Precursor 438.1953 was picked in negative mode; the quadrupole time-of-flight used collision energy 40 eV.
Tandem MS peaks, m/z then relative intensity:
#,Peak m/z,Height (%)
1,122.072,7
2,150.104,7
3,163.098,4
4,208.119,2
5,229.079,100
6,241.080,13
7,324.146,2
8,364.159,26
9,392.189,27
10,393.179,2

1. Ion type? [M+HCOO]-
2. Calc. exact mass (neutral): 393.1976
3. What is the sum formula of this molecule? C19H25F2N5O2
4. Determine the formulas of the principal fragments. 392.189 C19H24F2N5O2-, 364.159 C17H20F2N5O2-, 229.079 C10H11F2N2O2-
5. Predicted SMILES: CCn1cnnc1C1CCCN(CC(=O)NCc2ccc(OC(F)F)cc2)C1
